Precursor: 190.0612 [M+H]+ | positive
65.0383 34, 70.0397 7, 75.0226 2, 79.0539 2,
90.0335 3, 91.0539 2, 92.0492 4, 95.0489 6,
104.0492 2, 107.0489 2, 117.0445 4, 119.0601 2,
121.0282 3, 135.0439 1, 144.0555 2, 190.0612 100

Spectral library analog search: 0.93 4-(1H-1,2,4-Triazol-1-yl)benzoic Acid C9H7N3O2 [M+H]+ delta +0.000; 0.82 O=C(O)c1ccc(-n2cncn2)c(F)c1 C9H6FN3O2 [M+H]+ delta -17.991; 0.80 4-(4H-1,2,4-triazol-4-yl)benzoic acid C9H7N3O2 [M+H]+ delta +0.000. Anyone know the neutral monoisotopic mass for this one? 189.0538. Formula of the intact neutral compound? C9H7N3O2. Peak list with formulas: 95.0489 C6H7O+, 70.0397 C2H4N3+. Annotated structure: O=C(O)c1cccc(-n2cncn2)c1. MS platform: Orbitrap ID-X. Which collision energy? NCE 20/45/60 merged.
